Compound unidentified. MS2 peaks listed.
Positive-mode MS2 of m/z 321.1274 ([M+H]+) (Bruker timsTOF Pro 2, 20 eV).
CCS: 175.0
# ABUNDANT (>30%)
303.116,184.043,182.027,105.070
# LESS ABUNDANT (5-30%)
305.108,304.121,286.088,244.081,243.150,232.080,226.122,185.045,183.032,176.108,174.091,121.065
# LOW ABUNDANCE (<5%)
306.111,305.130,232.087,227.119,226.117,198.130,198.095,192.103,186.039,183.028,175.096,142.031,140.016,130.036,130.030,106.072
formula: C16H20N2O3S
groups: amide, alcohol, benzene ring, thiazole
smiles: Cc1sc(=O)n(CCC(=O)NCc2cccc(CO)c2)c1C
